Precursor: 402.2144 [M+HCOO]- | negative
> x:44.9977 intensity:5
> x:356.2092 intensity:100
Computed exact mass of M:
357.2165
Formula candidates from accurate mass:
C19H35NOS2 (+0.5 ppm), C19H27N5O2 (-0.8 ppm), C11H29ClFN9O (-1.6 ppm), C14H28ClN9 (+1.6 ppm); 15 CHNOPSFCl formulas within 5 ppm
Which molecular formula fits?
C19H27N5O2
Assign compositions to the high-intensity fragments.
356.2092 C19H26N5O2-
Any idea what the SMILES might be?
O=C(CCc1n[nH]c2c1CCCC2)NC1CC(Cn2cccn2)CC1O
Which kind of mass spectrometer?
Orbitrap ID-X
Which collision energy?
NCE 15
